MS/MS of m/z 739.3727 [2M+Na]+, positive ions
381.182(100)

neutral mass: 358.1926
formula: C17H30N2O4S
instrument: Bruker timsTOF Pro 2
collision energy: 40 eV
ccs: 259.3
